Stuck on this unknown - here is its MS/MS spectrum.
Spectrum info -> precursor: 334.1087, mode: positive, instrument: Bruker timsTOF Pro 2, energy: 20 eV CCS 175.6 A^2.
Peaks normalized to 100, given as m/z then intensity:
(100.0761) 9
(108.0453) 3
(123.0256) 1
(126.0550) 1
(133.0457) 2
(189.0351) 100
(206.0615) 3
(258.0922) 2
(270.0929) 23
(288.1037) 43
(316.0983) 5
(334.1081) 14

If [M+H]+ is correct, the neutral compound is 334.1087 - 1.0073 = 333.1014 Da.
Of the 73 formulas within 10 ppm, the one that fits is C17H16FNO5 (+0.5 ppm, RDBE 10).
Fragment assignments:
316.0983 C17H15FNO4+, loss of water (H2O)
288.1037 C16H15FNO3+, loss of formic acid (or H2O + CO) (CH2O2)
270.0929 C16H13FNO2+, loss of CH4O3
206.0615 C11H9FNO2+, loss of C6H8O3
189.0351 C11H6FO2+, loss of C6H11NO3
100.0761 C5H10NO+, loss of C12H7FO4
For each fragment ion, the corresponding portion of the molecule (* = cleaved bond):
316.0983 *C(=O)C1(NC(=O)c2ccc(-c3ccc(F)cc3)o2)CCOCC1
288.1037 *C1(NC(=O)c2ccc(-c3ccc(F)cc3)o2)CCOCC1
206.0615 *NC(=O)c1ccc(-c2ccc(F)cc2)o1
189.0351 *C(=O)c1ccc(-c2ccc(F)cc2)o1
Identified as O1CCC(NC(=O)c2ccc(-c3ccc(F)cc3)o2)(C(=O)O)CC1 (molecular formula C17H16FNO5).
